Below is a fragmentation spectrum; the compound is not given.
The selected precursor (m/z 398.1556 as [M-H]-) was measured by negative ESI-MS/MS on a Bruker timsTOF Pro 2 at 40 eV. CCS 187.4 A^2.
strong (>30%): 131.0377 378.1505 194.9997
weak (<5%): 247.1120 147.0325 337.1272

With [M-H]- as the ion type, we get M = 398.1556 + 1.0073 = 399.1629.
Mass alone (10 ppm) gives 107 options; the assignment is C18H26FN3O4S, error +0.2 ppm, RDBE 7.
Interpreting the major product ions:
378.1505 C18H24N3O4S-, loss of hydrogen fluoride (FH)
194.9997 C8H5NO3S-, loss of C10H20FN2O
131.0377 C8H5NO-, loss of C10H20FN2O3S
Cleaved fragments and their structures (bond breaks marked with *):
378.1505 *c1ccc(S(=O)(=O)N2CCCCC2C2CC(N)CCO2)cc1NC(C)=O
194.9997 *c1ccc(S(*)(=O)=O)cc1NC(C)=O
131.0377 *c1ccc(*)c(NC(C)=O)c1
Everything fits CC(=O)Nc1cc(S(=O)(=O)N2CCCCC2C2CC(N)CCO2)ccc1F, a C18H26FN3O4S molecule.
